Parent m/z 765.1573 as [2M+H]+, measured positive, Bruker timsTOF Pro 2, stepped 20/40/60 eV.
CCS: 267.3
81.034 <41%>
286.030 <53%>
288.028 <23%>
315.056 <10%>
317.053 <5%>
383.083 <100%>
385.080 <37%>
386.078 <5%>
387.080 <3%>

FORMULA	C17H19ClN2O4S
SMILES	O=C(NCc1ccco1)c1cc(S(=O)(=O)N2CCCCC2)ccc1Cl
